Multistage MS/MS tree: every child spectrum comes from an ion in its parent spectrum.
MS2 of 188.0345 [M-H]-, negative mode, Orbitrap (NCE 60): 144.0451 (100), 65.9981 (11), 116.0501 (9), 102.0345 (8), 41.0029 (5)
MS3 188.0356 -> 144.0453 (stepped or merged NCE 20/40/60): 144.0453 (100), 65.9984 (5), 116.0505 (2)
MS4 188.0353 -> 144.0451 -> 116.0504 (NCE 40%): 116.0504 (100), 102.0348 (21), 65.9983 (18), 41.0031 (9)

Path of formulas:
C10H6NO3- -(CO2)-> C9H6NO- -(CO)-> C8H6N-
Formula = C10H7NO3
Class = Organoheterocyclic compounds > Quinolines and derivatives > Quinoline carboxylic acids
Np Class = Alkaloids; Anthranilic acid alkaloids
Name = kynurenic acid
Smiles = O=C(O)c1cc(=O)c2ccccc2[nH]1
